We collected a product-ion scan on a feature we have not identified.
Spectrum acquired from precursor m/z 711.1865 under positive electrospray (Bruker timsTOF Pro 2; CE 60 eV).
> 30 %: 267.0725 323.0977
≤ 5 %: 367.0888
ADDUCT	[2M+Na]+
NEUTRAL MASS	344.0984
PRECURSOR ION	C30H30F6N4NaO8+
FORMULA	C15H15F3N2O4
RDBE	8
GROUPS	carboxylic acid; amide; lactam; benzene ring; trifluoromethyl
SMILES	CC(C(=O)O)C(=O)NC1CCN(c2ccccc2C(F)(F)F)C1=O
